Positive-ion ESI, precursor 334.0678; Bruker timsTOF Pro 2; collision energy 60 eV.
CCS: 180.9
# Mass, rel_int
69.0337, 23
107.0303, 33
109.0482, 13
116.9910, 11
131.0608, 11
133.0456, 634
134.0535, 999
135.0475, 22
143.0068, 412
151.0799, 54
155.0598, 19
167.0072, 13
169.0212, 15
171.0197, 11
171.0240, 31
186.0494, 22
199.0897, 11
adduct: [M+H]+
formula: C14H17ClFNO3S
name: N-[(1R,2S)-2-(4-chloro-3-fluorophenyl)cyclopropyl]-3-methanesulfonyl-2-methylpropanamide
smiles: CC(CS(C)(=O)=O)C(=O)NC1CC1c1ccc(Cl)c(F)c1
